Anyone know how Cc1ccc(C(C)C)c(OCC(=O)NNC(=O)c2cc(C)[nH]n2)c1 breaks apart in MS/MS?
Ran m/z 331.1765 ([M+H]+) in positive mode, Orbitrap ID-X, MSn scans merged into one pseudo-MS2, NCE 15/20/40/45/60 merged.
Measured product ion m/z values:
strong (>30%): 109.039 [C5H5N2O+] 127.050 153.077 [C6H9N4O+]
medium (5-30%): 53.039 54.034 135.080 [C9H11O+] 141.077 [C5H9N4O+] 205.145 289.130 [C14H17N4O3+] 331.173
weak (<5%): 53.002 105.070 [C8H9+] 123.066 [C5H7N4+] 163.112 [C11H15O+] 231.160
